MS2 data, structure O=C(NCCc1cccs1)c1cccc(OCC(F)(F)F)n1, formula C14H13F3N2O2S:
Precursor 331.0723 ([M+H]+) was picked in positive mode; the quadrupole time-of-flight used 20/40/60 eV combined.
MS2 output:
ProductMz	331.0731	233.0540	222.0479	221.0539	204.0277	194.0432	176.0328	111.0270	93.0215	77.0392
Height	16	7	10	67	31	9	68	100	36	8
ion	C14H14F3N2O2S+	-	-	-	-	-	C7H5F3NO+	-	C5H3NO+	-
